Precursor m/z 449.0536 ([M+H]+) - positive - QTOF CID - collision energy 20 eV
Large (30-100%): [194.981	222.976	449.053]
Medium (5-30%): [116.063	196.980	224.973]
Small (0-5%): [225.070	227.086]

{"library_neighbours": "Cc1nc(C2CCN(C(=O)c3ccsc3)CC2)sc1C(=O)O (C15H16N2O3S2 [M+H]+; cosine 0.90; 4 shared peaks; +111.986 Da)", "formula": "C20H21BrN2O3S", "smiles": "CS(=O)(=O)N1CCN(C(=O)C2(c3ccccc3Br)CC2)Cc2ccccc21", "name": "4-[1-(2-bromophenyl)cyclopropanecarbonyl]-1-methanesulfonyl-2,3,4,5-tetrahydro-1H-1,4-benzodiazepine"}
